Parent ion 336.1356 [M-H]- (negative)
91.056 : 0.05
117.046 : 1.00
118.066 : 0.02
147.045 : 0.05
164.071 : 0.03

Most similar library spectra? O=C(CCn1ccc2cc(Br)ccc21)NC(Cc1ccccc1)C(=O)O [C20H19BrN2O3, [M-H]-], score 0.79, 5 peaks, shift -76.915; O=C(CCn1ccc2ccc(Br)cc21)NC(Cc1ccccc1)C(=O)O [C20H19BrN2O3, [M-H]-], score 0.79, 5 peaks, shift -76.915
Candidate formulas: C19H19N3O3 (+0.7 ppm), C16H20FN3O4 (-2.7 ppm), C9H20ClF4N7 (+7.1 ppm), C11H20FN5O6 (+9.2 ppm); 50 CHNOPSFCl formulas within 10 ppm
What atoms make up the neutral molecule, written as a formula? C19H19N3O3
Functional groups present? carboxylic acid, amide, benzene ring, imidazole
Which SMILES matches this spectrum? O=C(CCn1cnc2ccccc21)NC(Cc1ccccc1)C(=O)O
What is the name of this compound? (2R)-2-[3-(1H-1,3-benzodiazol-1-yl)propanamido]-3-phenylpropanoic acid
Instrument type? Bruker timsTOF Pro 2
Energy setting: 40 eV
CCS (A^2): 185.8
